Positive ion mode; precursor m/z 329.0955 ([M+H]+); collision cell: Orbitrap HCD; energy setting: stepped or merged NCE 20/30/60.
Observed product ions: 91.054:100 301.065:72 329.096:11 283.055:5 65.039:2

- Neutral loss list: C2H4 (ethylene) to 301.065, C2H6O (ethanol) to 283.055
- Neutral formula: C17H16N2O3S
- Proposed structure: CCOC(=O)c1sc(C)c2c(=O)n(Cc3ccccc3)cnc12
